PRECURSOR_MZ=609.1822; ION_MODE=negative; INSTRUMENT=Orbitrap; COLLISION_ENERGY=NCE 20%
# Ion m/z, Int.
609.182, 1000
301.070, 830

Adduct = [M-H]-
Formula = C28H34O15
Class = Flavonoids / Flavonoid glycosides
Np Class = Shikimates and Phenylpropanoids > Flavonoids > Flavanones
Smiles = COc1ccc(C2CC(=O)c3c(O)cc(OC4OC(COC5OC(C)C(O)C(O)C5O)C(O)C(O)C4O)cc3O2)cc1O
Name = hesperidin
Reported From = Citrus reticulata, Citrus deliciosa, Citrus unshiu, Citrus maxima and others
